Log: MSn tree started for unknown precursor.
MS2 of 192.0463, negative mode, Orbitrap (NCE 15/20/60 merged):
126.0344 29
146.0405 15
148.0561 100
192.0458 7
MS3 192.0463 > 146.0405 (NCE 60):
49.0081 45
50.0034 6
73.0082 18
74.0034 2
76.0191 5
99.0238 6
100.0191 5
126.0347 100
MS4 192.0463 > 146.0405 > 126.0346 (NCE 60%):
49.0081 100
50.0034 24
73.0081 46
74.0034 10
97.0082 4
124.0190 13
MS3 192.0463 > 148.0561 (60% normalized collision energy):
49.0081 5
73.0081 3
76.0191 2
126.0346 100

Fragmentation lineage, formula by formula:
C10H7FNO2- -(CH2O2)-> C9H5FN- -(FH)-> C9H4N-
C10H7FNO2- -(CO2)-> C9H7FN-
Q: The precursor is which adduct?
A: [M-H]-
Q: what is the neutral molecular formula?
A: C10H8FNO2
Q: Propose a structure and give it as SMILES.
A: O=C(O)Cc1c[nH]c2ccc(F)cc12
Q: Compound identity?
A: 5-Fluoroindole-3-acetic acid
